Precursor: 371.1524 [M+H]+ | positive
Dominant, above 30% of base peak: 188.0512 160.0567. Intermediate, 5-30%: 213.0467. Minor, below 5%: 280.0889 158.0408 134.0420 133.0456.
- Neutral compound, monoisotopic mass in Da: 370.1441
- What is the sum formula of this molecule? C19H19FN4O3
- What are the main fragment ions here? 213.0467 C12H6FN2O+; 188.0512 C11H7FNO+; 160.0567 C10H7FN+
- Tentative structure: c1(C)nnc(C2CC(OC)CN2C(=O)c2cc3ccc(F)cc3nc2C)o1
- Instrument: Bruker timsTOF Pro 2
- CE: 40 eV
- Collision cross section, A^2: 183.8
